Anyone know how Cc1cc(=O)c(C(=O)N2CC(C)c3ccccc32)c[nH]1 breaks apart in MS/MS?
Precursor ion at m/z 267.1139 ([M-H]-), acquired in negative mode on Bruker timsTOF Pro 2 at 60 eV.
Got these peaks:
107.0376 6
108.0453 12
116.0509 19
128.0512 7
130.0665 100
132.0818 6
